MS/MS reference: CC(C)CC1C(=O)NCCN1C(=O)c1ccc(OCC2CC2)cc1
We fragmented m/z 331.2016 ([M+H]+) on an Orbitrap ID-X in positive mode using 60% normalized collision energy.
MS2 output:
[164.0705   474 C9H10NO2+; 121.0282   1000 C7H5O2+; 111.0439   32; 55.0541   120 C4H7+]
